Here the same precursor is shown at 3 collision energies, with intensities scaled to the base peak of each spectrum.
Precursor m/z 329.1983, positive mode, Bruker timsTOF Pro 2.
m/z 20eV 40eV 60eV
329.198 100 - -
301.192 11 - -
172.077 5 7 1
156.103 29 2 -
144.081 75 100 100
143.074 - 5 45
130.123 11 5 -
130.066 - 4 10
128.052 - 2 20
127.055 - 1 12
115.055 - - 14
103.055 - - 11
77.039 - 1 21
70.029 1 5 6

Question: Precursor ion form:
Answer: [M+H]+
Question: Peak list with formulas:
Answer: 156.103 C8H14NO2+; 130.123 C7H16NO+; 77.039 C6H5+
Question: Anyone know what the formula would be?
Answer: C18H24N4O2
Question: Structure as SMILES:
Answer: Cc1c(CC(=O)N2CCOC(C(C)C)C2)nnn1-c1ccccc1
